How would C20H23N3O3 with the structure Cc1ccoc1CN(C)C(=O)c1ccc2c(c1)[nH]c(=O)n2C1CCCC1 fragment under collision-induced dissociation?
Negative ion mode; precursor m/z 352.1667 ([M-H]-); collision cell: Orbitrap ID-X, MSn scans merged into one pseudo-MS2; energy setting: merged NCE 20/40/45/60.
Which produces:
[41.9984,11] CNO-
[132.0330,47] C7H4N2O-
[133.0407,9] C7H5N2O-
[145.0409,10] C8H5N2O-
[160.0278,8] C8H4N2O2-
[160.0516,4] C8H6N3O-
[188.0466,100] C9H6N3O2-
[200.0954,6] C12H12N2O-
[201.1034,13] C12H13N2O-
[256.1093,35] C14H14N3O2-
[284.1043,26] C15H14N3O3-
[352.1668,55] C20H22N3O3-
